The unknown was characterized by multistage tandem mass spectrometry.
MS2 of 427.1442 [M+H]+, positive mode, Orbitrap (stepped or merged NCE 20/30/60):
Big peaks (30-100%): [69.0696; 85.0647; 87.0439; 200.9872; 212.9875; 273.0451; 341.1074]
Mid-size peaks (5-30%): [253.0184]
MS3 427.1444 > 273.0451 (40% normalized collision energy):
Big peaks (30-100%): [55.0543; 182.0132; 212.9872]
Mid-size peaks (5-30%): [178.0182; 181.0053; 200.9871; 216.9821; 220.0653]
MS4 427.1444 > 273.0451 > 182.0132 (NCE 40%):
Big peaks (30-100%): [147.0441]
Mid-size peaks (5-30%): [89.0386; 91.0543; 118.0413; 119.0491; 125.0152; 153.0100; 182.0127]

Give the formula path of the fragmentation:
C22H29Cl2O4+ -(C9H14O2)-> C13H15Cl2O2+ -(C4H8Cl)-> C9H7ClO2+
1. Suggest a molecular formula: C22H28Cl2O4
2. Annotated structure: CCCCC1(C2CCCC2)Cc2cc(OCCCC(=O)O)c(Cl)c(Cl)c2C1=O
3. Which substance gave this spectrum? DCPIB
